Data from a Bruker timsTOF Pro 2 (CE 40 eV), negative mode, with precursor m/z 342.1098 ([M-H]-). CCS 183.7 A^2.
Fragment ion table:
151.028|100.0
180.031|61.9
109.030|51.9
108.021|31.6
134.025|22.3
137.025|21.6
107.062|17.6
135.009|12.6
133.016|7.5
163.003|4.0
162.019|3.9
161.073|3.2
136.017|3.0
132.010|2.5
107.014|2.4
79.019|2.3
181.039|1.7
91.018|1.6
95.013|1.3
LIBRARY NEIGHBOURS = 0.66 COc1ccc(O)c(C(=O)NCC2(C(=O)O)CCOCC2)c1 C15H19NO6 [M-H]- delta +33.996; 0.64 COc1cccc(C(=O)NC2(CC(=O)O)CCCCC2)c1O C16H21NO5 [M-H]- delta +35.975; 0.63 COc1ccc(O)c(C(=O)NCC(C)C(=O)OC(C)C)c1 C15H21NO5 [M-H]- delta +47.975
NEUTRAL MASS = 343.1168
FORMULA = C17H17N3O5
SMILES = Cc1cccc(NC(=O)CCNC(=O)c2cc3c(cc2O)OCO3)n1
